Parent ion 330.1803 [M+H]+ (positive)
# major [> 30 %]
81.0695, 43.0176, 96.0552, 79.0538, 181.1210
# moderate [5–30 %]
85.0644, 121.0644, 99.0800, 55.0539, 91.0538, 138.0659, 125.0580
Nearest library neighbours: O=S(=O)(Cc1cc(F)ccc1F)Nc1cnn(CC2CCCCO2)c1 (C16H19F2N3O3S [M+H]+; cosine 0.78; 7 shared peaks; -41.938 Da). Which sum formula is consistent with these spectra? C18H23N3O3. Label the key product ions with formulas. 181.1210 C9H15N3O+; 121.0644 C8H9O+; 99.0800 C6H11O+; 96.0552 C4H6N3+; 85.0644 C5H9O+; 81.0695 C6H9+; 79.0538 C6H7+; 43.0176 C2H3O+. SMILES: Cc1ccccc1OCC(=O)Nc1cnn(CC2CCCCO2)c1. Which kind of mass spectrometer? Orbitrap ID-X. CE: NCE 60.
